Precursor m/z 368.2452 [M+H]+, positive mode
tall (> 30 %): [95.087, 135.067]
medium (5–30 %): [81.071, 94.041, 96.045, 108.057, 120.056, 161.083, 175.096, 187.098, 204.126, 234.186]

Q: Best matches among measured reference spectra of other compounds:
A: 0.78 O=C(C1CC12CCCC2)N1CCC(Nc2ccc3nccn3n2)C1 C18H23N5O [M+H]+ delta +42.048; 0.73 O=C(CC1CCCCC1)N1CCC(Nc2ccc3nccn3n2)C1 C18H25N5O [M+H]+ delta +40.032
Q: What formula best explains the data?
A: C21H29N5O
Q: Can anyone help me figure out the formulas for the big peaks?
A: 234.186 C15H24NO+, 204.126 C10H14N5+, 187.098 C10H11N4+, 161.083 C8H9N4+, 135.067 C6H7N4+, 120.056 C6H6N3+, 95.087 C7H11+, 81.071 C6H9+
Q: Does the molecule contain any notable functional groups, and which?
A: amide; pyrrolidine; imidazole
Q: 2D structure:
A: n12ccnc1ccc(NC1CCN(C(=O)C3CCCC4CCCCC43)C1)n2
Q: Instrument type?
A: Bruker timsTOF Pro 2
Q: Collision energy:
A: 60 eV
Q: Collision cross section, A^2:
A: 198.4
